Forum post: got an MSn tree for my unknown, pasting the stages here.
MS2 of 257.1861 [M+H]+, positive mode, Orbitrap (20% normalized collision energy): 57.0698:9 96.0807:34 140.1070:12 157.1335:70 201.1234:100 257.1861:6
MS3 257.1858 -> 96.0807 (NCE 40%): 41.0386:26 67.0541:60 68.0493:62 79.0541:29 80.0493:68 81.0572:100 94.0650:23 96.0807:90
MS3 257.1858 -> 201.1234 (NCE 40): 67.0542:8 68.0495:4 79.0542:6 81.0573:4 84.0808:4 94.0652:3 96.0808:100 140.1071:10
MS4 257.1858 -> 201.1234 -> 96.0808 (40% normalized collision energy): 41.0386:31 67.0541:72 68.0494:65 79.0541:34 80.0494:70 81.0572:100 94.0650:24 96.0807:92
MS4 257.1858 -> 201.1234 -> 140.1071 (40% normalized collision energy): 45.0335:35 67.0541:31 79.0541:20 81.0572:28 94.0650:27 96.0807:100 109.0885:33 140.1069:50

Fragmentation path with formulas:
C13H25N2O3+ -(C7H15NO3)-> C6H10N+
C13H25N2O3+ -(C4H8)-> C9H17N2O3+ -(C3H7NO3)-> C6H10N+
C13H25N2O3+ -(C4H8)-> C9H17N2O3+ -(CH3NO2)-> C8H14NO+
Formula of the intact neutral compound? C13H24N2O3
Candidate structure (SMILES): CC(C)(C)OC(=O)N1CCC2(CC1)CNCCO2
